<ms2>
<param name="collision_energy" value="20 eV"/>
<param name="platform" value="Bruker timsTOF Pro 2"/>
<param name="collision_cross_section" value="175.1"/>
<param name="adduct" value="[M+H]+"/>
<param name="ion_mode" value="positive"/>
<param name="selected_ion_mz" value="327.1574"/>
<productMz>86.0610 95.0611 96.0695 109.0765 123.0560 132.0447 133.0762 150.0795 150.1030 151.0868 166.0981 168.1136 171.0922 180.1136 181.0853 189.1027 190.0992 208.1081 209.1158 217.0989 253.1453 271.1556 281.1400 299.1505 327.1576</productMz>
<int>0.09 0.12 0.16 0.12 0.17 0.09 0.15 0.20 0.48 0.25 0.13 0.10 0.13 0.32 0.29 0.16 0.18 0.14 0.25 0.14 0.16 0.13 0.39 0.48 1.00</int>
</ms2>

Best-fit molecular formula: C16H18N6O2. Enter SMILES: Cn1nccc1C1OCCC1NC(=O)Cn1nnc2ccccc21.
